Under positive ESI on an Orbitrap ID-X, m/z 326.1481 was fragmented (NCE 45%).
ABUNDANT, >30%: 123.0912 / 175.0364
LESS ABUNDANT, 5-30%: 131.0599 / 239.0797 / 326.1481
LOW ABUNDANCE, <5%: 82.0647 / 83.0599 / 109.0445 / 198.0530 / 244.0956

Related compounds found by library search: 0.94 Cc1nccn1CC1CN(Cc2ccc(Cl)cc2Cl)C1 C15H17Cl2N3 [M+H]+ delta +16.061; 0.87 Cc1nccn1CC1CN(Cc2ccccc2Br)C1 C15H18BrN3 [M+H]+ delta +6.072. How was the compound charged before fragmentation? [M+H]+. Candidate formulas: C13H19F4N3O2 (-1.6 ppm), C16H18F3N3O (+1.9 ppm), C12H20N7O2P (-2.4 ppm), C15H29Cl2NS (+3.2 ppm), C15H23ClF3NO (-3.7 ppm); 19 CHNOPSFCl formulas within 5 ppm. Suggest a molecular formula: C16H18F3N3O. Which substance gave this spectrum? 2-methyl-1-[(1-{[4-(trifluoromethoxy)phenyl]methyl}azetidin-3-yl)methyl]-1H-imidazole. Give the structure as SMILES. Cc1nccn1CC1CN(Cc2ccc(OC(F)(F)F)cc2)C1.
